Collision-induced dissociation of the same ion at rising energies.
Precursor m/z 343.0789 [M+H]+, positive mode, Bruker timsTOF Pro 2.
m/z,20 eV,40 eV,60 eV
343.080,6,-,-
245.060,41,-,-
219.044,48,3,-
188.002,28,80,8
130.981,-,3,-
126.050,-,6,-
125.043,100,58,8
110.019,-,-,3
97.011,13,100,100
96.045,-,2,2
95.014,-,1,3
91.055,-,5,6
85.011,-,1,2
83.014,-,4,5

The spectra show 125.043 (C7H9S+) as the strongest signal at low energy, with 97.011 (C5H5S+) taking its place at high energy.
{"fragments": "245.060 C9H13N2O4S+; 219.044 C7H11N2O4S+; 188.002 C6H6NO4S+; 125.043 C7H9S+; 97.011 C5H5S+", "formula": "C14H18N2O4S2", "smiles": "CNS(=O)(=O)c1cc(C(=O)N(C)C(C)Cc2cccs2)co1"}
